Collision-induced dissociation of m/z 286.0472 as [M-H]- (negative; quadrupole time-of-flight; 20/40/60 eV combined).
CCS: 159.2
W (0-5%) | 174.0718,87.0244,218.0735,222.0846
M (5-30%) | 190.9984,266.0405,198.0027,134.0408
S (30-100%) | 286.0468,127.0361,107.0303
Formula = C11H11F2N3O2S
Smiles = Cc1cc(F)c(S(=O)(=O)Nc2c[nH]nc2C)cc1F
